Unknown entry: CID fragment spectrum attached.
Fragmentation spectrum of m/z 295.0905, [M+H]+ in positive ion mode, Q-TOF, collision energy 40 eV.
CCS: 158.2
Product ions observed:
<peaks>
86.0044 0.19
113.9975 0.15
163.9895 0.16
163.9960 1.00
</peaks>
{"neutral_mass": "294.0827", "precursor_ion": "C11H14F3N2O4+", "fragments": "163.9960 C5HF3NO2+", "formula": "C11H13F3N2O4", "rdbe": "5", "groups": "carboxylic acid; amide; trifluoromethyl", "smiles": "c1nc(C(=O)NC(CCCC)C(=O)O)c(C(F)(F)F)o1"}
